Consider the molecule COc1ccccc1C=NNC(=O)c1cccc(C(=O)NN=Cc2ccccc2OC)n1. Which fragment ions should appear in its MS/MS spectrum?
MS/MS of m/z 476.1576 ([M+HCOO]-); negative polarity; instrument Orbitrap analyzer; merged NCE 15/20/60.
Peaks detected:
ProductMz  abundance  label
41.9981  10  CNO-
117.0453  84  C7H5N2-
118.0293  19  C7H4NO-
121.0402  4  C6H5N2O-
135.0558  4  C7H7N2O-
143.0245  3  C8H3N2O-
160.0509  2  C8H6N3O-
178.0614  3  C8H8N3O2-
185.0324  3
192.0770  2
194.0715  3  C12H8N3-
195.0557  6
222.0665  6  C13H8N3O-
297.0989  4  C15H13N4O3-
398.1254  4  C22H16N5O3-
430.1520  100  C23H20N5O4-
